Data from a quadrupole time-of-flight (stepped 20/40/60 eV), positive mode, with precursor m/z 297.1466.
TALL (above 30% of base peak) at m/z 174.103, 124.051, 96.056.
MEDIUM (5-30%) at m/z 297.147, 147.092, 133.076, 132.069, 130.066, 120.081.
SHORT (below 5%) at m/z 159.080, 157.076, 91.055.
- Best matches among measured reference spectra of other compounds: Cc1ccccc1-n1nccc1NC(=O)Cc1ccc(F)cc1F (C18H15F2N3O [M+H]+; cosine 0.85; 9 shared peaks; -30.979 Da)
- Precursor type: [M+H]+
- Which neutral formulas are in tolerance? C13H25ClO5 (+0.9 ppm), C12H17FN6O2 (-1.3 ppm), C15H16N6O (+2.6 ppm), C14H23F3OS (-9.6 ppm); 32 CHNOPSFCl formulas within 10 ppm
- What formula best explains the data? C15H16N6O
- Functional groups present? amide, benzene ring, pyrazole
- Molecular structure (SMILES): Cc1ccccc1-n1nccc1NC(=O)CCc1nnc[nH]1
